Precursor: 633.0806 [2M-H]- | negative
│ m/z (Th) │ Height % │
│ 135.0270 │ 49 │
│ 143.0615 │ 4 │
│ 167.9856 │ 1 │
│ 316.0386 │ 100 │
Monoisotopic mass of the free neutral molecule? 317.0446
Give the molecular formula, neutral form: C12H10F3N3O2S
Determine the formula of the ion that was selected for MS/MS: C24H19F6N6O4S2-
Report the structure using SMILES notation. O=C(O)C(Cc1ccccc1)Nc1nc(C(F)(F)F)ns1
Instrument: Bruker timsTOF Pro 2
Which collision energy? stepped 20/40/60 eV
Collision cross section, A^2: 235.7
